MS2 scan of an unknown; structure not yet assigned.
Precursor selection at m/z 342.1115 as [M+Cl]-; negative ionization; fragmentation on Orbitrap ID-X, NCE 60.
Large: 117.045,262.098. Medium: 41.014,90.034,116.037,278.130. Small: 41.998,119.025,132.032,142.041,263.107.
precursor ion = C17H17ClN5O-
formula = C17H17N5O
smiles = CC(C)c1ccc(NC(=O)c2cccc(-n3cnnn3)c2)cc1
